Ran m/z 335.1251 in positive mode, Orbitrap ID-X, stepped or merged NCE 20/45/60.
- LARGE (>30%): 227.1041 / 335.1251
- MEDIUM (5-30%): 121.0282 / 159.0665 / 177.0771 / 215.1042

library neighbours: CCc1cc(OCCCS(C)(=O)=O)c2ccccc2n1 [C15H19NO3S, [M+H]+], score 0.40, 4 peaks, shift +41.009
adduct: [M+H]+
formula: C17H14N6O2
fragments: 227.1041 C11H11N6+; 215.1042 C10H11N6+; 121.0282 C7H5O2+
groups: benzene ring; pyrazole; pyrimidine
smiles: n1ccc(-c2ccnc3nc(C4COc5ccccc5O4)nn23)n1C
